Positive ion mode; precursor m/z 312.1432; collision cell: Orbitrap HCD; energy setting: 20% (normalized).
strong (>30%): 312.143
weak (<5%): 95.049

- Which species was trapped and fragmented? [M+H]+
- Based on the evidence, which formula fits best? C14H16F3N5
- Can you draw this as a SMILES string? Cc1cc(C(F)(F)F)nc(N2CCC(c3ncc[nH]3)CC2)n1
